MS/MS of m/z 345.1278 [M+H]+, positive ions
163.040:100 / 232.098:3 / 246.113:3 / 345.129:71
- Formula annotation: C18H20N2O3S
- Label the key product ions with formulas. 246.113 C14H16NO3+; 163.040 C9H7O3+
- Unsaturation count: 10
- Please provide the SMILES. Cc1csc(C2CCCCN2C(=O)c2ccc3c(c2)OCCO3)n1
- Instrument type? Bruker timsTOF Pro 2
- Which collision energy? 20 eV
- Collision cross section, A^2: 180.1
